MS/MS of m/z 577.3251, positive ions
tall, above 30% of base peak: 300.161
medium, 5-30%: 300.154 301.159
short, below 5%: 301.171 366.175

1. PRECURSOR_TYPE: [2M+Na]+
2. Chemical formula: C16H23NO3
3. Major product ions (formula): 300.154 C16H23NNaO3+
4. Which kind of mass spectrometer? Bruker timsTOF Pro 2
5. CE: 20 eV
6. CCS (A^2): 236.8
